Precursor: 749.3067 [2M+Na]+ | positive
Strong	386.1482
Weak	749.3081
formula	C21H21N3O3
fragments	386.1482 C21H21N3NaO3+
instrument	Bruker timsTOF Pro 2
collision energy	20 eV
ccs	263.8
